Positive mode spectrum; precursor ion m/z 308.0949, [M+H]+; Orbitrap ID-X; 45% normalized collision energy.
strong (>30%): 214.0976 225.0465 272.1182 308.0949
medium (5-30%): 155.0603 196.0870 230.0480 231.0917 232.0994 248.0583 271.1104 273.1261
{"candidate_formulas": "C18H14ClN3 (0.0 ppm), C10H15ClF5N3 (+0.5 ppm), C7H19ClFN5O3S (-1.6 ppm), C8H17N7O2S2 (-2.9 ppm); 24 CHNOPSFCl formulas within 5 ppm", "formula": "C18H14ClN3", "smiles": "Cc1nnc2n1-c1ccccc1C(c1ccc(Cl)cc1)=CC2"}
